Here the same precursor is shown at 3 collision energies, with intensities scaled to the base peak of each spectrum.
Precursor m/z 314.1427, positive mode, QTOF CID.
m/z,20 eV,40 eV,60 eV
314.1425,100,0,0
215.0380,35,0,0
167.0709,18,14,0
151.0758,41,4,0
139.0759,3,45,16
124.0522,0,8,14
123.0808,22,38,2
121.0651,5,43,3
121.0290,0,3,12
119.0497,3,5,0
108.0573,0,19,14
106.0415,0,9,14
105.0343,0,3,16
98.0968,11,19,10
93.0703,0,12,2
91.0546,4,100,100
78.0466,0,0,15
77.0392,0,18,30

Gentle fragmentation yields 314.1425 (C15H24NO4S+) as the main ion, while stronger fragmentation makes 91.0546 (C7H7+) the main ion.
Which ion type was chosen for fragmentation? [M+H]+
From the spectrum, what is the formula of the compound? C15H23NO4S
Give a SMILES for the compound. COc1cc(S(=O)(=O)N2CCCC(C)C2)c(OC)cc1C
